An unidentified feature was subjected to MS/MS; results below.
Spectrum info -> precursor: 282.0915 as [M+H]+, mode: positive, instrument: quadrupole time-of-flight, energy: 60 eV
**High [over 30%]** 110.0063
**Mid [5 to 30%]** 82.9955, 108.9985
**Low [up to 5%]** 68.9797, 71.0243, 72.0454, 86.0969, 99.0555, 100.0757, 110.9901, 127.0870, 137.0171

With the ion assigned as [M+H]+, the free molecule has mass 282.0915 - 1.0073 = 281.0842.
Mass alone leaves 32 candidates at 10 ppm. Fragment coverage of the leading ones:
C12H15N3O3S +2.9 ppm, 100%
C9H14ClF2N5O -4.5 ppm, 100%
C9H13F2N3O5 +6.7 ppm, 98%
Fragment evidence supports C12H15N3O3S and C9H14ClF2N5O equally; accepted formula C12H15N3O3S at +2.9 ppm with RDBE 7.
Interpreting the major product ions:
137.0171 C6H5N2S+, loss of C6H11NO3
82.9955 C4H3S+, loss of C8H13N3O3
72.0454 C3H6NO+, loss of C9H10N2O2S
Observed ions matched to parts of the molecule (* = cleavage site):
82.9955 *c1cccs1
Identity: N,N-diethyl-2-[2-oxo-5-(thiophen-2-yl)-2,3-dihydro-1,3,4-oxadiazol-3-yl]acetamide, C12H15N3O3S, structure CCN(CC)C(=O)Cn1nc(-c2cccs2)oc1=O.
